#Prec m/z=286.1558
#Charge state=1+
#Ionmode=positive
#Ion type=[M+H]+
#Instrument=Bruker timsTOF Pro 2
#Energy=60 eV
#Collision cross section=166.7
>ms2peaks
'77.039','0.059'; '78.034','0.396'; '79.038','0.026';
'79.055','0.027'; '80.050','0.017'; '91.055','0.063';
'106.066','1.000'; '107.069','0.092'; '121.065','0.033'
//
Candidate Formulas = C8H21ClFN7O (+1.8 ppm), C16H19N3O2 (+2.8 ppm), C15H24ClNO2 (-3.6 ppm), C11H25FNO4P (-7.0 ppm); 21 CHNOPSFCl formulas within 10 ppm
Formula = C16H19N3O2
Fragments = 106.066 C7H8N+; 91.055 C7H7+; 78.034 C5H4N+
Smiles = COc1cccc(CNC(=O)NC(C)c2ccccn2)c1
Name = 3-[(3-methoxyphenyl)methyl]-1-[1-(pyridin-2-yl)ethyl]urea
